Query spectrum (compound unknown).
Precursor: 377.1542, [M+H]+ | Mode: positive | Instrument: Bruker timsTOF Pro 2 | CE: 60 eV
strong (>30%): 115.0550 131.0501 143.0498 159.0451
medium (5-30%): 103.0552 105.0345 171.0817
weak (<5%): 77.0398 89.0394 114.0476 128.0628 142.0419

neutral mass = 376.1457
diagnostic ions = 77.0398 = phenyl
formula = C19H24N2O4S
smiles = CCOc1ccc(S(=O)(=O)NC2CCN(C(=O)CC)C2)c2ccccc12
